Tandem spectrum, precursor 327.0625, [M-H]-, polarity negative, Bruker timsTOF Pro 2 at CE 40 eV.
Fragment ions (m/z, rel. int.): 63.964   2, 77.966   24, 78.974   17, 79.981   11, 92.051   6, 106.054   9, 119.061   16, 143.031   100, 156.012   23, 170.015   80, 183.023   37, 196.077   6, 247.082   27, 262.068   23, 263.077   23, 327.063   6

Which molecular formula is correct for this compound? C14H14F2N2O3S
Exercise: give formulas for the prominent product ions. 247.082 C14H11F2NO-; 183.023 C7H7N2O2S-; 170.015 C6H6N2O2S-; 143.031 C7H5F2O-; 77.966 NO2S-
What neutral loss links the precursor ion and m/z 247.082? H2NO2S
Annotated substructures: aniline nitrogen; sulfonamide; benzene ring
Proposed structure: NS(=O)(=O)c1ccc(NCc2ccc(OC(F)F)cc2)cc1
